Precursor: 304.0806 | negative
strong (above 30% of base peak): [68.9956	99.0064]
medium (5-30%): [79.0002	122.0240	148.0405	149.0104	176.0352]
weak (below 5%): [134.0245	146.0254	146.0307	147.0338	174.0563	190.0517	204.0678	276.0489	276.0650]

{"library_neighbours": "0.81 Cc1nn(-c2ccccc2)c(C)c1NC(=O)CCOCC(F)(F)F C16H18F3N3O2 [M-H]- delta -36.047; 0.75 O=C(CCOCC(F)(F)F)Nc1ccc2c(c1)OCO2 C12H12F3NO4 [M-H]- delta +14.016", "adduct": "[M-H]-", "neutral_mass": "305.0875", "formula": "C13H14F3NO4", "neutral_losses": "C2H4 (ethylene) to 276.0489", "smiles": "O=C(CCOCC(F)(F)F)Nc1ccc2c(c1)OCCO2", "name": "N-(2,3-dihydro-1,4-benzodioxin-6-yl)-3-(2,2,2-trifluoroethoxy)propanamide", "instrument": "Bruker timsTOF Pro 2", "collision_energy": "40 eV", "ccs": "168.8"}
